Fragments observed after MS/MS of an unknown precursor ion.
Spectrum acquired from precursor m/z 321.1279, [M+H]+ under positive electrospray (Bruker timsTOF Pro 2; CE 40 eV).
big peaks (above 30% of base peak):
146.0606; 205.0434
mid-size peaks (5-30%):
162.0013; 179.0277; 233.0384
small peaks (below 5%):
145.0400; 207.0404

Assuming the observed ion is [M+H]+, M is 321.1279 - 1.0073 = 320.1206 Da.
Entry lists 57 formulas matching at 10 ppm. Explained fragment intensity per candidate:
C8H22ClFN6O2S +2.7 ppm, 66%
C14H14F2N6O +2.8 ppm, 68%
C16H20N2O3S +3.6 ppm, 99%
C10H21N6O2PS +6.8 ppm, 69%
Result: C16H20N2O3S explains the most MS/MS signal at +3.6 ppm, RDBE 8.
Working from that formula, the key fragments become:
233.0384 C11H9N2O2S+, loss of C5H12O
205.0434 C10H9N2OS+, loss of C6H12O2
179.0277 C8H7N2OS+, loss of C8H14O2
162.0013 C8H4NOS+, loss of C8H17NO2
145.0400 C8H5N2O+, loss of C8H16O2S
Parts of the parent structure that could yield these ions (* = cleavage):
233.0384 *C(=O)C(C)Sc1nc2ccccc2c(=O)n1*
205.0434 *C(C)Sc1nc2ccccc2c(=O)n1*
179.0277 *Sc1nc2ccccc2c(=O)n1*
145.0400 *c1nc2ccccc2c(=O)n1*
Identified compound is methyl 2-{[3-(2-methylpropyl)-4-oxo-3,4-dihydroquinazolin-2-yl]sulfanyl}propanoate; C16H20N2O3S; COC(=O)C(C)Sc1nc2ccccc2c(=O)n1CC(C)C
